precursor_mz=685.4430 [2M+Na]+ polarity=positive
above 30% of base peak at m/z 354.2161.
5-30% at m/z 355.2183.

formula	C19H29N3O2
instrument	Bruker timsTOF Pro 2
collision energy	stepped 20/40/60 eV
ccs	264.1
